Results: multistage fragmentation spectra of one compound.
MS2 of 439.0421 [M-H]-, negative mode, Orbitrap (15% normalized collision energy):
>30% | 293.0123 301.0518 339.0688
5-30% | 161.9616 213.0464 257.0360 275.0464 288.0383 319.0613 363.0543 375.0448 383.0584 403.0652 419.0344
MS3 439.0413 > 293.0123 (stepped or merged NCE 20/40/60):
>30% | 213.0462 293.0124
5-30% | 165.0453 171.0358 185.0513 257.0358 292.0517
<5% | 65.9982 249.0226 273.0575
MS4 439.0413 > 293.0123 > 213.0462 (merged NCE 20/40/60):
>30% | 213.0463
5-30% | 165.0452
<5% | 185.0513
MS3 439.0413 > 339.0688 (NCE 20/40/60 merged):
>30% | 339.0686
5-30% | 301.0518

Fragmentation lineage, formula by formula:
C18H11ClF3N4O4- -(CH2ClFO2)-> C17H9F2N4O2-
{"formula": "C18H12ClF3N4O4", "smiles": "Nc1nc(-n2cc(C(=O)O)c(=O)c3cc(F)c(N4CC(O)C4)c(Cl)c32)c(F)cc1F", "name": "Delafloxacin"}
